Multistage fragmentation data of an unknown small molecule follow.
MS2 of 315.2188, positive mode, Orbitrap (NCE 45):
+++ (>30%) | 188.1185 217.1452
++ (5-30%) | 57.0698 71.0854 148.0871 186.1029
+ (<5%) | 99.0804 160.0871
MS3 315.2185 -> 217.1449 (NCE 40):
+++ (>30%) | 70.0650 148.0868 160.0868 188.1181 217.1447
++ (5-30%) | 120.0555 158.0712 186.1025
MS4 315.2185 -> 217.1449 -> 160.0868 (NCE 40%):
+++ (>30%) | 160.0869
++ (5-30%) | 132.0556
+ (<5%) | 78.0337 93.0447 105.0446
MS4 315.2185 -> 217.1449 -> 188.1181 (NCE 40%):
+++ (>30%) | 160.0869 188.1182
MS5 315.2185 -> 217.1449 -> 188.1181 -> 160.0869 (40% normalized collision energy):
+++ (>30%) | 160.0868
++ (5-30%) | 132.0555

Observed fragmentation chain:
C18H27N4O+ -(C6H10O)-> C12H17N4+ -(C3H7N)-> C9H10N3+
C18H27N4O+ -(C6H10O)-> C12H17N4+ -(CH3N)-> C11H14N3+ -(C2H4)-> C9H10N3+
{"adduct": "[M+H]+", "formula": "C18H26N4O", "smiles": "n1(CC)c(C2CCN(C(=O)CC(C)(C)C)C2)nc2cccnc21", "name": "1-(3-{3-ETHYL-3H-IMIDAZO[4,5-B]PYRIDIN-2-YL}PYRROLIDIN-1-YL)-3,3-DIMETHYLBUTAN-1-ONE"}
